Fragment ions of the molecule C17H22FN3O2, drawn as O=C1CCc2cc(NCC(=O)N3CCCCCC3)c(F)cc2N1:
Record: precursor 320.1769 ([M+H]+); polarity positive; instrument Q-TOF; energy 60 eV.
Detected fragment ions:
short [below 5%] | 77.0392, 146.0606, 150.0592 [C8H7FN2+]
medium [5-30%] | 136.0556 [C8H7FN+], 118.0656 [C8H8N+], 138.0685, 145.0765 [C9H9N2+], 131.0611, 100.1128 [C6H14N+], 128.0501, 124.0563 [C7H7FN+], 91.0549, 104.0500 [C7H6N+], 180.0701 [C9H9FN2O+], 165.0587 [C9H8FNO+], 117.0577 [C8H7N+], 110.0533 [C7H7F+]
tall [above 30% of base peak] | 193.0775 [C10H10FN2O+], 151.0671 [C8H8FN2+], 137.0622
CCS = 181.8
